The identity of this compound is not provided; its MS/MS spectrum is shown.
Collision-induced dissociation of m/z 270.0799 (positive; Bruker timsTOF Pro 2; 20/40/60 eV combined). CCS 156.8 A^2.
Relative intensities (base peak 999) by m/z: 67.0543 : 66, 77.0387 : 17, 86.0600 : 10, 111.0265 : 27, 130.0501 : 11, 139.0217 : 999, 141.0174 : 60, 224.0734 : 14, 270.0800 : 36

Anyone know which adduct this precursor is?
[M+H]+
Neutral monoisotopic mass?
269.0722
Precursor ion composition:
C12H16NO4S+
Label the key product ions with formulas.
141.0174 C6H5O4+, 139.0217 C7H7OS+
Calculated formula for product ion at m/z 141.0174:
C6H5O4+
Assign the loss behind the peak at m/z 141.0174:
C6H11NS
Suggest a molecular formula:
C12H15NO4S
Degrees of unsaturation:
6
Substructures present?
carboxylic acid; amide; morpholine; thiophene
Resolved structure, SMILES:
Cc1cc(C(=O)N2CCOC(C(=O)O)C2)sc1C
